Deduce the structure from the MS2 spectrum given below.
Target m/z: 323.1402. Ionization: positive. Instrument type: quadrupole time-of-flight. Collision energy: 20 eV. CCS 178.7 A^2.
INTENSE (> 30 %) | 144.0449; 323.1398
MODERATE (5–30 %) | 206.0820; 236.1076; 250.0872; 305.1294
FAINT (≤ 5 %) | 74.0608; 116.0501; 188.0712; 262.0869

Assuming [M+H]+, subtracting the adduct gives 323.1402 - 1.0073 = 322.1329 Da for the neutral.
Candidates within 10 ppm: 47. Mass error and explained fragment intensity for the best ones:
C10H20FN6O3P +3.3 ppm, 97%
C19H18N2O3 +3.7 ppm, 99%
C14H19ClN6O +6.3 ppm, 87%
C13H19N6O2P +6.9 ppm, 87%
Tie-break: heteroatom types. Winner C19H18N2O3 (+3.7 ppm, RDBE 12); runner-up C10H20FN6O3P needs more element kinds.
Fragment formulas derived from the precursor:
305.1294 C19H17N2O2+, loss of water (H2O)
206.0820 C11H12NO3+, loss of C8H7N
144.0449 C9H6NO+, loss of C10H13NO2
Answer: C19H18N2O3, O=C(c1cccc2[nH]ccc12)N1CCOC(c2cccc(O)c2)C1
